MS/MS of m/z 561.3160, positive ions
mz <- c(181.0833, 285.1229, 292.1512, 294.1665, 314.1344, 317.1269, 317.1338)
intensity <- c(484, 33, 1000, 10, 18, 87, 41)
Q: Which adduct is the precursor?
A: [2M+Na]+
Q: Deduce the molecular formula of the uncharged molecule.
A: C14H23NO4
Q: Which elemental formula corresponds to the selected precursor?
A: C28H46N2NaO8+
Q: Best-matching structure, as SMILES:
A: C1(C(=O)O)CCCCN1C(=O)COC1CCCCC1
Q: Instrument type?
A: Bruker timsTOF Pro 2
Q: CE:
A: 20/40/60 eV combined
Q: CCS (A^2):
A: 238.8
